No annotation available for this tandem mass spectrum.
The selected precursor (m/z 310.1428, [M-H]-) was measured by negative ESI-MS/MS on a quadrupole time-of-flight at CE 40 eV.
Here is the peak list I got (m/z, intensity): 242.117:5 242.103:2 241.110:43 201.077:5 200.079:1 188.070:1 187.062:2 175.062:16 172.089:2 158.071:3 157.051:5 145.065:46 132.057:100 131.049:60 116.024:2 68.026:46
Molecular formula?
C15H17N7O
Report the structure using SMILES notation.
Cc1nc2c(C(=O)N3CCCC3Cn3ccnn3)ccnc2[nH]1
